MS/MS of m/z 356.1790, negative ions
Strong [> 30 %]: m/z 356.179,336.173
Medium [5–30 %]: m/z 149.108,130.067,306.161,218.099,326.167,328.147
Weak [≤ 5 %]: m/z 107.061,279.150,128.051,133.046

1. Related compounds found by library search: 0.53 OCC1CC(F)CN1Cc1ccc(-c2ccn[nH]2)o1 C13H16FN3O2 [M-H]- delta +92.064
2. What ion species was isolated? [M-H]-
3. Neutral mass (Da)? 357.1853
4. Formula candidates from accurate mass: C20H24FN3O2 (+2.9 ppm), C10H28FN9S2 (-8.5 ppm), C13H29FN3O5P (+9.5 ppm); 46 CHNOPSFCl formulas within 10 ppm
5. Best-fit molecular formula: C20H24FN3O2
6. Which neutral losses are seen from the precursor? FH (hydrogen fluoride) to 336.173; CH2O (formaldehyde) to 326.167
7. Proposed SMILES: CC(C)n1nccc1C1OCCC1C(=O)NC1CC1c1ccccc1F
8. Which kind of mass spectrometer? Bruker timsTOF Pro 2
9. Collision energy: 20 eV
10. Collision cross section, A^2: 189.5
